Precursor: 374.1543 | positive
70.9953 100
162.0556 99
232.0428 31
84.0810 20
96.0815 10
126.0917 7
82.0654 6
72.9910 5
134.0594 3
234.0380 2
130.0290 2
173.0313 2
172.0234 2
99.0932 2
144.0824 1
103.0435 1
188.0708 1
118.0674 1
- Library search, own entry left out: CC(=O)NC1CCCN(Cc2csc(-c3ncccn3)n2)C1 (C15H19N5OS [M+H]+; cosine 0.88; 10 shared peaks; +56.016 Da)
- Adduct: [M+H]+
- What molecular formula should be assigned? C19H23N3O3S
- Peak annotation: 232.0428 C12H10NO2S+, 126.0917 C7H12NO+, 96.0815 C6H10N+, 84.0810 C5H10N+, 82.0654 C5H8N+
- Any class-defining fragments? 84.0810 = tetrahydropyridinium (piperidine type)
- Please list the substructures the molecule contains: ester; amide; methoxy; tertiary amine; benzene ring; piperidine; thiazole
- Propose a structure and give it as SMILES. COC(=O)c1ccc(-c2nc(CN3CCCC(NC(C)=O)C3)cs2)cc1
- Which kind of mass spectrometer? Bruker timsTOF Pro 2
- Energy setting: 60 eV
- Collision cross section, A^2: 194.9
